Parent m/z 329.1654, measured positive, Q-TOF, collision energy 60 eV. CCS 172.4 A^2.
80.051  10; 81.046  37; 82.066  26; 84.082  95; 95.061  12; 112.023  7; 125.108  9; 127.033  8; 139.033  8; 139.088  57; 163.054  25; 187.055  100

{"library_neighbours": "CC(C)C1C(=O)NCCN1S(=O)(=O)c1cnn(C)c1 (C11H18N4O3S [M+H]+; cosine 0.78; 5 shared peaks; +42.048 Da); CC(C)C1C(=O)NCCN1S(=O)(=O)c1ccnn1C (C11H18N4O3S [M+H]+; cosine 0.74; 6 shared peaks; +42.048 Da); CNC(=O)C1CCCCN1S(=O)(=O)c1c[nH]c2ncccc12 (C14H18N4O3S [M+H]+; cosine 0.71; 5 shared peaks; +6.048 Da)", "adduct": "[M+H]+", "formula": "C14H24N4O3S", "fragments": "187.055 C7H11N2O2S+, 139.088 C7H11N2O+, 84.082 C5H10N+, 82.066 C5H8N+, 81.046 C4H5N2+", "smiles": "CC(=O)NC1CCCN(S(=O)(=O)c2cn[nH]c2C(C)(C)C)C1"}
